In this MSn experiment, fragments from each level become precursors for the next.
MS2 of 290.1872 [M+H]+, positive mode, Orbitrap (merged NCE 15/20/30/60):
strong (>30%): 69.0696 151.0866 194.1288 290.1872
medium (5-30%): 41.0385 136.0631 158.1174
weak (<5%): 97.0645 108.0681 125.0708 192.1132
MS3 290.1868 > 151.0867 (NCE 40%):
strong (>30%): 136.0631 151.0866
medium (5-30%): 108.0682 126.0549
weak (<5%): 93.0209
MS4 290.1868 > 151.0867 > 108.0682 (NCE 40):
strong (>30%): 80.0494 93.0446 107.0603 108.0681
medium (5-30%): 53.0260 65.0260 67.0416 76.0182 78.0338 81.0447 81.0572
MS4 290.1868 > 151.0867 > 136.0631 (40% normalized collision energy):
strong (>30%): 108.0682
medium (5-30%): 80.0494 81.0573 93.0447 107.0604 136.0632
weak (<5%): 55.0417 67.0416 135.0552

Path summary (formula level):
C16H24N3O2+ -(C8H13NO)-> C8H11N2O+ -(C2H3O)-> C6H8N2+
C16H24N3O2+ -(C8H13NO)-> C8H11N2O+ -(CH3)-> C7H8N2O+
1. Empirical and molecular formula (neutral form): C16H23N3O2
2. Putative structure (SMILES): COc1ccc(N2CCN(C(=O)C3CCCC3)CC2)nc1
